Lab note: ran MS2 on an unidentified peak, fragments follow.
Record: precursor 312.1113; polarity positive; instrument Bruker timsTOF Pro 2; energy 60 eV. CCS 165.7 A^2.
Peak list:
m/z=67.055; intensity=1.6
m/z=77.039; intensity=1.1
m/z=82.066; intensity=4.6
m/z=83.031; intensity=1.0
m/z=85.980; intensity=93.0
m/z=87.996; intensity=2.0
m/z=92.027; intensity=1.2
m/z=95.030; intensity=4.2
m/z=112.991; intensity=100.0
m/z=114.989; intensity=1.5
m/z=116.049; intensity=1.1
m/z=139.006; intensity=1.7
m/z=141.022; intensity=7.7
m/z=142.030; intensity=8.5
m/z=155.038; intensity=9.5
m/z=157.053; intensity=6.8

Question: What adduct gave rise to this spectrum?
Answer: [M+H]+
Question: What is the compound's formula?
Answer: C14H18ClN3O3
Question: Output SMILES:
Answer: CC(C)c1ncc(Cl)c(C(=O)N2CCC(C(=O)O)CC2)n1
